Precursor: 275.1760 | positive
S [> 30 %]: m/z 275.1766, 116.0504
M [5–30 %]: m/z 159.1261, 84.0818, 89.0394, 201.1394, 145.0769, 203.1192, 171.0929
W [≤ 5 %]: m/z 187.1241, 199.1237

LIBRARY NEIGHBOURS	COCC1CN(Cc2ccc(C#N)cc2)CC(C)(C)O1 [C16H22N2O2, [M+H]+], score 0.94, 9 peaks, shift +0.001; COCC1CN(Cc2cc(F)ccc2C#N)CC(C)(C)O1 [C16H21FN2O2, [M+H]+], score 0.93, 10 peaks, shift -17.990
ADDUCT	[M+H]+
FORMULA	C16H22N2O2
SMILES	CC1(C)CN(Cc2ccccc2C#N)CC(COC)O1
INSTRUMENT	Bruker timsTOF Pro 2
COLLISION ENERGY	stepped 20/40/60 eV
CCS	163.7
